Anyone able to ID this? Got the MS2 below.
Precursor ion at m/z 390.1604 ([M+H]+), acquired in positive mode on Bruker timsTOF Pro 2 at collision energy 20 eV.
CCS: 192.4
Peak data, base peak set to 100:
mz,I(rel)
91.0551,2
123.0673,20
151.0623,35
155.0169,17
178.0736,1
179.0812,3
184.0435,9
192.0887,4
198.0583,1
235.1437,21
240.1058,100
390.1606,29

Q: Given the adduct [M+H]+, what is the neutral mass? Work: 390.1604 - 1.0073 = 389.1531 Da.
104 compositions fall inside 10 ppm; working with C18H23N5O3S (+2.5 ppm; RDBE 10).
Main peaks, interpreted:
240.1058 C12H18NO2S+, loss of C6H6N4O
192.0887 C8H10N5O+, loss of C10H14O2S
184.0435 C8H10NO2S+, loss of C10H14N4O
155.0169 C7H7O2S+, loss of C11H17N5O
151.0623 C6H7N4O+, loss of C12H17NO2S
123.0673 C5H7N4+, loss of C13H17NO3S
The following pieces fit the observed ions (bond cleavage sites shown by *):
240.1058 *C(CC(C)C)NS(=O)(=O)c1ccc(C)cc1
192.0887 *CC(N*)c1nc(-c2ccn(C)n2)no1
184.0435 *C(*)NS(=O)(=O)c1ccc(C)cc1
155.0169 *S(=O)(=O)c1ccc(C)cc1
Everything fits 4-methyl-N-{3-methyl-1-[3-(1-methyl-1H-pyrazol-3-yl)-1,2,4-oxadiazol-5-yl]butyl}benzene-1-sulfonamide, C18H23N5O3S, SMILES Cc1ccc(S(=O)(=O)NC(CC(C)C)c2nc(-c3ccn(C)n3)no2)cc1.
